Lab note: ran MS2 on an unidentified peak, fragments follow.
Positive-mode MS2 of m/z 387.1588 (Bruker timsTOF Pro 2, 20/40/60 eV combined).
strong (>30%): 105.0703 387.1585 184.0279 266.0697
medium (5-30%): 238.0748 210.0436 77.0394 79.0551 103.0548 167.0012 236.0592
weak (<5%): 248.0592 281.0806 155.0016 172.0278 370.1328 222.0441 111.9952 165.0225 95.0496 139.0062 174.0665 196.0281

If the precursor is [M+H]+, then M = 387.1588 - 1.0073 = 386.1515 Da.
Elemental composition C20H23ClN4O2 (+1.5 ppm, RDBE 11), picked from 111 formulas within 10 ppm.
Fragment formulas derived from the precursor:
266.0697 C12H13ClN3O2+, loss of C8H11N
238.0748 C11H13ClN3O+, loss of C9H11NO
210.0436 C9H9ClN3O+, loss of C11H15NO
184.0279 C7H7ClN3O+, loss of C13H17NO
105.0703 C8H9+, loss of C12H15ClN4O2
79.0551 C6H7+, loss of C14H17ClN4O2
77.0394 C6H5+, loss of C14H19ClN4O2; phenyl
Bond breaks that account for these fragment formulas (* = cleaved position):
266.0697 *C(=O)C1CCN(c2ncc(C(N)=O)cc2Cl)CC1
238.0748 *C1CCN(c2ncc(C(N)=O)cc2Cl)CC1
105.0703 *Cc1ccc(C)cc1
79.0551 *c1ccc(*)cc1
The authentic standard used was 5-chloro-6-(4-{[(4-methylphenyl)methyl]carbamoyl}piperidin-1-yl)pyridine-3-carboxamide, C20H23ClN4O2, SMILES Cc1ccc(CNC(=O)C2CCN(c3ncc(C(N)=O)cc3Cl)CC2)cc1.
